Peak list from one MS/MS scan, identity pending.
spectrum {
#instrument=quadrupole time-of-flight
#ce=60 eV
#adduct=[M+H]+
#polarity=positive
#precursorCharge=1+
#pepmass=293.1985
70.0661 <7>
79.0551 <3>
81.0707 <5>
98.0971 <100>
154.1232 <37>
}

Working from [M+H]+: M = 293.1985 - 1.0073 = 292.1912 Da.
Candidate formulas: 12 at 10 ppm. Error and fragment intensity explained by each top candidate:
C8H24N10S +2.1 ppm, 100%
C15H24N4O2 +4.4 ppm, 100%
C10H22F2N8 -8.0 ppm, 100%
C15H24N4O2 and C8H24N10S explain the fragments about equally well. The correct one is C15H24N4O2 (+4.4 ppm, RDBE 6).
Formulas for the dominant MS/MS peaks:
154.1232 C9H16NO+, loss of C6H9N3O
98.0971 C6H12N+, loss of C9H13N3O2
81.0707 C6H9+, loss of C9H16N4O2
70.0661 C4H8N+, loss of C11H17N3O2
Likely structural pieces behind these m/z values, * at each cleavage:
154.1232 *CC1CCCCN1C(=O)CC
98.0971 *CC1CCCCN1*
Result: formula C15H24N4O2, SMILES CCC(=O)Nc1cnn(CC2CCCCN2C(=O)CC)c1
